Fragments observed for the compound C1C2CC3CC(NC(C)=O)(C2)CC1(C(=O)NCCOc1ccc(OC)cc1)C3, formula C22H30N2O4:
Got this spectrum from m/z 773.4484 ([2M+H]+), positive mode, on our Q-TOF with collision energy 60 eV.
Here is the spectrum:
{"peakList": [[150.1280, 0.15], [192.1390, 1.00], [263.1756, 0.27], [328.1905, 0.15], [387.2289, 0.25]]}
